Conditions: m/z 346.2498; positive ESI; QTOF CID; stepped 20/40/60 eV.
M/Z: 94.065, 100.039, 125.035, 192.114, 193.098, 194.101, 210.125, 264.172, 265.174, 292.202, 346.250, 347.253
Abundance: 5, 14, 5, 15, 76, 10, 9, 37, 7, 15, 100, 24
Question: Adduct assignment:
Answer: [M+H]+
Question: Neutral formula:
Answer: C20H31N3O2
Question: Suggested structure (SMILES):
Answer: C1CCCCC1N(CC1CC1)C(=O)CCc1nnc(C2CCCC2)o1
